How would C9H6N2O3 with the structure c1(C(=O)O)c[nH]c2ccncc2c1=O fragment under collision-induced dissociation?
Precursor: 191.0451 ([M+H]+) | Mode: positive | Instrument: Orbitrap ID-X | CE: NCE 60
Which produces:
MZ, Abundance, Annotation
51.0229, 11, 
63.0228, 10, 
65.0384, 33, 
78.0337, 91, 
79.0415, 30, 
90.0337, 21, 
92.0494, 37, 
95.0603, 11, 
104.0494, 9, 
112.0392, 13, 
117.0446, 55, C7H5N2+
119.0603, 30, C7H7N2+
120.0443, 24, 
121.0396, 9, 
145.0397, 26, C8H5N2O+
147.0552, 100, C8H7N2O+
